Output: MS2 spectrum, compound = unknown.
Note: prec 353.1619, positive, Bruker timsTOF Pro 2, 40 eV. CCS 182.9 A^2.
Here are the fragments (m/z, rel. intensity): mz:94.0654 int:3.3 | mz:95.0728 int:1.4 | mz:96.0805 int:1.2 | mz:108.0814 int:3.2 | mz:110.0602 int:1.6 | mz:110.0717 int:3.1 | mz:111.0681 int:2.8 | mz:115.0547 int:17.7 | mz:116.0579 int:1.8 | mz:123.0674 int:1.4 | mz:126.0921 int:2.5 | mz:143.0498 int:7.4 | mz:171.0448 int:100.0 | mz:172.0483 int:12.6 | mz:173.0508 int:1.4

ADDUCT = [M+H]+
NEUTRAL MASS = 352.1535
PRECURSOR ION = C19H21N4O3+
FRAGMENTS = 171.0448 C11H7O2+; 143.0498 C10H7O+; 115.0547 C9H7+
FORMULA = C19H20N4O3
RDBE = 12
GROUPS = amide, methoxy, benzene ring, pyrrolidine, furan
SMILES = COC1CN(C(=O)c2occc2-c2ccccc2)CC1c1cn(C)nn1
